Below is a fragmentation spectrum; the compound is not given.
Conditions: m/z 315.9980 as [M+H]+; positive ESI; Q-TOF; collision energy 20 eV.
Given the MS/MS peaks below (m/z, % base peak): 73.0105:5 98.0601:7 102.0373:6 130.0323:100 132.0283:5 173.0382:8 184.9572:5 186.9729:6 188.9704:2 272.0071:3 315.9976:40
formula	C11H10ClN3O2S2
smiles	CN1CCC(Sc2nnc(-c3ccc(Cl)s3)o2)C1=O
name	3-{[5-(5-chlorothiophen-2-yl)-1,3,4-oxadiazol-2-yl]sulfanyl}-1-methylpyrrolidin-2-one
